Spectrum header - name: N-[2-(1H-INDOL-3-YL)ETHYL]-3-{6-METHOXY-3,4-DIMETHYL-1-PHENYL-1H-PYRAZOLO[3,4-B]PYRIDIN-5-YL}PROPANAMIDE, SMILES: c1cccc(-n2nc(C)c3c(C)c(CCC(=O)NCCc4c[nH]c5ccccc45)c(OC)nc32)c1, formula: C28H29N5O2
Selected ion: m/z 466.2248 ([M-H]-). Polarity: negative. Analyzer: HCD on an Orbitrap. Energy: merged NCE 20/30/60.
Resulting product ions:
291.125=1.00 289.109=0.10 434.200=0.08 215.082=0.08
